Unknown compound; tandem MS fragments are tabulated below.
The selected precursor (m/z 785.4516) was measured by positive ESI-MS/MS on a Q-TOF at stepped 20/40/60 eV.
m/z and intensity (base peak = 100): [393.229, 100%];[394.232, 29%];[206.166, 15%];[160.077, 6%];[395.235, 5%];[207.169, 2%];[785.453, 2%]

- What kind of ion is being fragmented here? [2M+H]+
- Exact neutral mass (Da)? 392.2212
- Composition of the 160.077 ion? C10H10NO+
- what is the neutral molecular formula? C23H28N4O2
- Ring/double-bond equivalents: 12
- Moieties: amide; methoxy; tertiary amine; aniline nitrogen; benzene ring; indole; piperazine
- SMILES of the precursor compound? COc1cccc2[nH]cc(CC(=O)Nc3cc(C)cc(N4CCN(C)CC4)c3)c12
